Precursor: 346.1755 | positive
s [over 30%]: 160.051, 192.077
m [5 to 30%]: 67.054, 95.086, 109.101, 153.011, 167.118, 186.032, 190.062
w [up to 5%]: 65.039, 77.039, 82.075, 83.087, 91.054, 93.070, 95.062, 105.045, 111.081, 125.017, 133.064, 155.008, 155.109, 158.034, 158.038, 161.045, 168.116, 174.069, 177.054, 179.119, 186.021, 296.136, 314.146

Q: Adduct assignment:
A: [M+H]+
Q: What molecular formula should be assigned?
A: C18H23N3O4
Q: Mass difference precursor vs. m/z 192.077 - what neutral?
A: C9H14O2
Q: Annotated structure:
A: CCC1CC(CC(=O)Nc2ccn3ncc(C(=O)OC)c3c2)CCO1
Q: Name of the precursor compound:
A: methyl 5-[2-(2-ethyloxan-4-yl)acetamido]pyrazolo[1,5-a]pyridine-3-carboxylate
Q: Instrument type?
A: Bruker timsTOF Pro 2
Q: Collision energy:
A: 40 eV
Q: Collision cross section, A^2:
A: 187.4
